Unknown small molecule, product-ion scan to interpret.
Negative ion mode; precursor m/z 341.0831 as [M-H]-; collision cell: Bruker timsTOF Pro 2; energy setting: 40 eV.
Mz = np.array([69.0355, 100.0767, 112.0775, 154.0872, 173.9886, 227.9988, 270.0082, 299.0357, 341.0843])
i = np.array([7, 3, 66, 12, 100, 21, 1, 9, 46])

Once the [M-H]- adduct is accounted for, M = 341.0831 + 1.0073 = 342.0904 Da.
10 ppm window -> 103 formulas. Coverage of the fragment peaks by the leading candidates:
C10H17F2N4O5P -0.3 ppm, 66%
C8H19F4N4O2PS +0.4 ppm, 66%
C16H20Cl2N2O2 +0.6 ppm, 66%
C13H16FN4O4P +3.1 ppm, 63%
Equal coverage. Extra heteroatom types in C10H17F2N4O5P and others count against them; C16H20Cl2N2O2 stands (+0.6 ppm, RDBE 7).
Reading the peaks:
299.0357 C13H13Cl2N2O2-, loss of propene (C3H6)
227.9988 C10H8Cl2NO-, loss of C6H11NO
173.9886 C7H6Cl2N-, loss of C9H13NO2
154.0872 C8H12NO2-, loss of C8H7Cl2N
112.0775 C6H10NO-, loss of C10H9Cl2NO
Possible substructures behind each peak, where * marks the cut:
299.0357 *N1CC(C(=O)Nc2cc(Cl)c(C)c(Cl)c2)CCC1=O
173.9886 *Nc1cc(Cl)c(C)c(Cl)c1
Everything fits Cc1c(Cl)cc(NC(=O)C2CCC(=O)N(C(C)C)C2)cc1Cl, a C16H20Cl2N2O2 molecule.
